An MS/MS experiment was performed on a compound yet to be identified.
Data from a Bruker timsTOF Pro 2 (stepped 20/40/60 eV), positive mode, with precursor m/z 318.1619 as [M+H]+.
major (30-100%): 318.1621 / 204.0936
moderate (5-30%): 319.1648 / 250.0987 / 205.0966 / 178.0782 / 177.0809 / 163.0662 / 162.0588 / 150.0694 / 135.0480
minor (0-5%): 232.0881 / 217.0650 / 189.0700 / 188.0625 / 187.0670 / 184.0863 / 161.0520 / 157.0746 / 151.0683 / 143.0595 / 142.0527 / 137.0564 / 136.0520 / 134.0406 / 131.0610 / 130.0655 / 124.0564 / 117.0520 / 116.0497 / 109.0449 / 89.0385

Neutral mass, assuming [M+H]+: 318.1619 - 1.0073 = 317.1546 Da.
Only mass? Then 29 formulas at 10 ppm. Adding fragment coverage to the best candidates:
C8H22F2N7O2P +1.8 ppm, 73%
C17H20FN3O2 +2.1 ppm, 88%
C10H17F2N9O +7.0 ppm, 86%
C12H23N5O3S +7.8 ppm, 80%
C17H20FN3O2 was retained as the molecular formula: +2.1 ppm, RDBE 9, best fragment agreement.
Formulas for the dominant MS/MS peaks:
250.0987 C12H13FN3O2+, loss of C5H8
232.0881 C12H11FN3O+, loss of C5H10O
204.0936 C11H11FN3+, loss of C6H10O2
178.0782 C9H9FN3+, loss of C8H12O2
163.0662 C9H8FN2+, loss of C8H13NO2
162.0588 C9H7FN2+, loss of C8H14NO2
161.0520 C9H6FN2+, loss of C8H15NO2
142.0527 C9H6N2+, loss of C8H15FNO2
135.0480 C8H6FN+, loss of C9H15N2O2
Fragment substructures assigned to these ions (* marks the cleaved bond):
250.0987 *OC(C)C(=O)Nc1ccc(-n2cccn2)c(F)c1
232.0881 *C(C)C(=O)Nc1ccc(-n2cccn2)c(F)c1
178.0782 *Nc1ccc(-n2cccn2)c(F)c1
163.0662 *c1ccc(-n2cccn2)c(F)c1
Identification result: 2-(cyclopentyloxy)-N-[3-fluoro-4-(1H-pyrazol-1-yl)phenyl]propanamide (C17H20FN3O2) with SMILES CC(OC1CCCC1)C(=O)Nc1ccc(-n2cccn2)c(F)c1.
